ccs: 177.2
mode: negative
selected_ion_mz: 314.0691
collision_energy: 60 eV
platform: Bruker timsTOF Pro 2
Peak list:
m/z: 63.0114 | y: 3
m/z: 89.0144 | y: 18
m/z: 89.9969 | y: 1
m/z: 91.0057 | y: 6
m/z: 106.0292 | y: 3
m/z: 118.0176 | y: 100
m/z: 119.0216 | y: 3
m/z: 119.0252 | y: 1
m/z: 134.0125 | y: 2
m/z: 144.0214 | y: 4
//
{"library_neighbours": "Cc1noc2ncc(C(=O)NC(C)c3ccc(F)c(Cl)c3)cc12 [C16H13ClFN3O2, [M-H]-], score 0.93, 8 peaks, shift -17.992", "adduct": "[M-H]-", "candidate_formulas": "C14H18FNO2S2 (+0.2 ppm), C9H19ClFN5S2 (+3.0 ppm), C16H14ClN3O2 (-3.4 ppm); 52 CHNOPSFCl formulas within 10 ppm", "formula": "C16H14ClN3O2", "fragments": "89.0144 C5HN2-", "groups": "amide; benzene ring; pyridine; aryl chloride", "smiles": "CC(NC(=O)c1cnc2onc(C)c2c1)c1ccc(Cl)cc1"}
